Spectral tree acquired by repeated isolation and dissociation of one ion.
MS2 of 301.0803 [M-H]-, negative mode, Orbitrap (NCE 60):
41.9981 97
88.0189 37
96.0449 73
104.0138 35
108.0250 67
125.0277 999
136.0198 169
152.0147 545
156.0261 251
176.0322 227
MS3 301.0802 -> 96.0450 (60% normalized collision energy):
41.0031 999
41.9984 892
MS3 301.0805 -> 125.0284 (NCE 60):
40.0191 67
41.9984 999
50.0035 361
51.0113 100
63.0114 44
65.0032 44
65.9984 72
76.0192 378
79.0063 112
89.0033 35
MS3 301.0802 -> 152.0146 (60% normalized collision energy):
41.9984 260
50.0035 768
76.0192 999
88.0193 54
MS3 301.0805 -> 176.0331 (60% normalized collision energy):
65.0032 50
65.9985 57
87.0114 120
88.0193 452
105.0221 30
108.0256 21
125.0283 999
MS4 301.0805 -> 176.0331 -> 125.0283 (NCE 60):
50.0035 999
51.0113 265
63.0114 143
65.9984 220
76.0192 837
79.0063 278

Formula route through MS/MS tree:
C13H12F3N2O3- -(C8H6F3NO2)-> C5H6NO-
C13H12F3N2O3- -(C7H8F2NO2)-> C6H4FNO-
C13H12F3N2O3- -(C6H7NO2)-> C7H5F3NO- -(CHF2)-> C6H4FNO-
formula	C13H13F3N2O3
smiles	O=C1CCCC(C(=O)Nc2ccc(OC(F)F)c(F)c2)N1
